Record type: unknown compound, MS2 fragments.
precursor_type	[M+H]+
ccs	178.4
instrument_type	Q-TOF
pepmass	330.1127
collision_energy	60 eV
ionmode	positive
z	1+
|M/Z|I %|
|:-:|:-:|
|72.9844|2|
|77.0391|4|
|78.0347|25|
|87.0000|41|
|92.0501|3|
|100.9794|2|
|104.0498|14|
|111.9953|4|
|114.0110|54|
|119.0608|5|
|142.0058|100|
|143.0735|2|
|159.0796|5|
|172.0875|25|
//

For [M+H]+ the neutral molecule weighs 330.1127 - 1.0073 = 329.1054.
62 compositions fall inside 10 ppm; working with C16H16ClN5O (+3.3 ppm; RDBE 11).
Fragment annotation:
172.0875 C10H10N3+, loss of C6H7ClN2O
142.0058 C6H5ClNO+, loss of C10H12N4
119.0608 C7H7N2+, loss of C9H10ClN3O
114.0110 C5H5ClN+, loss of C11H12N4O
111.9953 C5H3ClN+, loss of C11H14N4O
78.0347 C5H4N+, loss of C11H13ClN4O
77.0391 C6H5+, loss of C10H12ClN5O; phenyl
The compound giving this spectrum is 4-chloro-1-methyl-N-[2-(3-phenyl-1H-1,2,4-triazol-5-yl)ethyl]-1H-pyrrole-2-carboxamide, C16H16ClN5O, SMILES Cn1cc(Cl)cc1C(=O)NCCc1nc(-c2ccccc2)n[nH]1.
